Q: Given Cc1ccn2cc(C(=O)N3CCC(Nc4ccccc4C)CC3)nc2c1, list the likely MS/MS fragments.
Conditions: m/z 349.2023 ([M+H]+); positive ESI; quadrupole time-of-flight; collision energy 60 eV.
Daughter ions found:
77.039   19 | 79.054   4 | 104.050   31 | 131.061   73 | 159.056   100
CCS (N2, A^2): 190.6
